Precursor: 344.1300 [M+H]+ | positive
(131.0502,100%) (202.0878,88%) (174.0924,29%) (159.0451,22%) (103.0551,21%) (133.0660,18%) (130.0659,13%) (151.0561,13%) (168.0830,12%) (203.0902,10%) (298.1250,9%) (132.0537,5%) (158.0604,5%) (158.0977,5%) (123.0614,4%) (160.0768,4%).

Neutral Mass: 343.1220
Formula: C19H18FNO4
Rdbe: 11
Smiles: O=C(O)c1ccccc1CCC(=O)N1CCOc2cccc(F)c2C1
Name: 2-[3-(6-fluoro-2,3,4,5-tetrahydro-1,4-benzoxazepin-4-yl)-3-oxopropyl]benzoic acid
Instrument: Bruker timsTOF Pro 2
Collision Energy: 40 eV
Ccs: 173.0
